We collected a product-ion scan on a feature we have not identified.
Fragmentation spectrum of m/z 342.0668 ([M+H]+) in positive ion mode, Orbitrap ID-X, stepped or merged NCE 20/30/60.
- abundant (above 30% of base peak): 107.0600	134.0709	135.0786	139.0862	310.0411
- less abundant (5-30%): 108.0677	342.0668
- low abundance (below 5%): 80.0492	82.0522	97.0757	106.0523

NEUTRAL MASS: 341.0601
PRECURSOR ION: C14H17ClN3O3S+
FRAGMENTS: 310.0411 C13H13ClN3O2S+; 139.0862 C7H11N2O+; 135.0786 C7H9N3+; 134.0709 C7H8N3+; 108.0677 C6H8N2+; 107.0600 C6H7N2+
NEUTRAL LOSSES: CH4O (methanol) to 310.0411
FORMULA: C14H16ClN3O3S
RDBE: 8
GROUPS: methoxy, sulfonamide, benzene ring, imidazole, aryl chloride
SMILES: COC1(c2nccn2C)CN(S(=O)(=O)c2cccc(Cl)c2)C1
